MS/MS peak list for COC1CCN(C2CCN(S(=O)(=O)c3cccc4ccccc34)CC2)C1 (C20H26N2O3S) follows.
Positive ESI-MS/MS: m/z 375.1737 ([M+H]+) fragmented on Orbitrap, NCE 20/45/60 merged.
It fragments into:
1) 70.065/6
2) 82.065/8
3) 102.091/5
4) 110.096/2
5) 127.055/3
6) 143.049/5
7) 145.065/40
8) 155.060/50
9) 159.026/5
10) 191.016/30
11) 220.043/32
12) 232.043/3
13) 274.090/4
14) 375.173/100
